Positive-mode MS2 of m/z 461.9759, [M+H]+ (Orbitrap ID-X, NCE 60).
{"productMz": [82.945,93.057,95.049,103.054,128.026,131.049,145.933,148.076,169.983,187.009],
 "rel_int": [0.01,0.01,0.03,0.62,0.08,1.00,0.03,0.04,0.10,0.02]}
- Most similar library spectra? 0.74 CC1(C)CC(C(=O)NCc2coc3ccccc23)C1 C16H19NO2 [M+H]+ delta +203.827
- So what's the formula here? C18H15Cl4N3OS
- Product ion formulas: 169.983 C7H5ClNS+, 131.049 C9H7O+, 103.054 C8H7+
- Which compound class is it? Cinnamic acid amides
- Which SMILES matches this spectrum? O=C(C=Cc1ccccc1)NC(NC(=S)Nc1ccc(Cl)cc1)C(Cl)(Cl)Cl
